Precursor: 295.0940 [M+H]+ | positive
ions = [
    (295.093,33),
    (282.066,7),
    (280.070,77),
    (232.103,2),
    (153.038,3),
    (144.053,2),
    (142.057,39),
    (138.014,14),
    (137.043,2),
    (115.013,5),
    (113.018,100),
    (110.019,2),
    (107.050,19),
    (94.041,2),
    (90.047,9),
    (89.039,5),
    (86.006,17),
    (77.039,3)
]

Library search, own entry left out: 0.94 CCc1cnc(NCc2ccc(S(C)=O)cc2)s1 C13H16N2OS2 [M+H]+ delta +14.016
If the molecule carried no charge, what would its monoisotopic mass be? 294.0861
Formulas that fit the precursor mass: C16H13F3O2 (-0.1 ppm), C10H15FN2O7 (+1.3 ppm), C14H18N2OS2 (+2.3 ppm), C13H15ClN4O2 (-5.5 ppm), C10H18ClF3O4 (+7.3 ppm); 52 CHNOPSFCl formulas within 10 ppm
Formula: C14H18N2OS2
Which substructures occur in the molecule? benzene ring, thiazole
Putative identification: N-[(4-methanesulfinylphenyl)methyl]-5-propyl-1,3-thiazol-2-amine
Which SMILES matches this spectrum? CCCc1cnc(NCc2ccc(S(C)=O)cc2)s1
Which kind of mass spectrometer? Bruker timsTOF Pro 2
Collision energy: stepped 20/40/60 eV
Collision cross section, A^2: 174.8
